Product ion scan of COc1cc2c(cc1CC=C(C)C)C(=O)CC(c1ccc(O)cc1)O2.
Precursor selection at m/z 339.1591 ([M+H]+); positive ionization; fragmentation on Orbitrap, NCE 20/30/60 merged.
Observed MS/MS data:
HIGH: 339.1593 [C21H23O4+]
MID: 69.0697 [C5H9+], 91.0540 [C7H7+], 119.0491 [C8H7O+], 147.0441 [C9H7O2+], 151.0390 [C8H7O3+], 219.1021 [C13H15O3+], 271.0968 [C16H15O4+], 283.0968 [C17H15O4+]
LOW: 95.0490 [C6H7O+], 161.0598 [C10H9O2+], 270.0890 [C16H14O4+]
